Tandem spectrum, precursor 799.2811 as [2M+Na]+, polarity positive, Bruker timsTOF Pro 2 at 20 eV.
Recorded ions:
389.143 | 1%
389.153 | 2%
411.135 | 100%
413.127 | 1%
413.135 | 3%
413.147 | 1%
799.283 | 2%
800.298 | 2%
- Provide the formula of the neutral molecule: C20H24N2O4S
